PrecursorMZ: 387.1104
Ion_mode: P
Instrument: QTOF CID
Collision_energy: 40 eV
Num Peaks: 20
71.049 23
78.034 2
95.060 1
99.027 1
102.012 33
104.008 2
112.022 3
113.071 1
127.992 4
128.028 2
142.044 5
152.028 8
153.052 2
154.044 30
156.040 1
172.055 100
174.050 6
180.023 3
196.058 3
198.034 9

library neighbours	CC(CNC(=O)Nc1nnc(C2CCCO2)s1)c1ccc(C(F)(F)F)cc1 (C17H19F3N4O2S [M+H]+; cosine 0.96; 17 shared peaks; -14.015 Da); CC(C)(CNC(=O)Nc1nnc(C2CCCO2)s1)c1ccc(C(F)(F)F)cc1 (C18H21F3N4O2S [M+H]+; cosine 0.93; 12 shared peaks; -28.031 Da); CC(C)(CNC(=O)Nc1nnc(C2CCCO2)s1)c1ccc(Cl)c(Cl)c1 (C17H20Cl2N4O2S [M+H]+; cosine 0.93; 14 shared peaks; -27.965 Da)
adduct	[M+H]+
neutral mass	386.1024
formula	C16H17F3N4O2S
smiles	O=C(NCCc1ccc(C(F)(F)F)cc1)Nc1nnc(C2CCCO2)s1
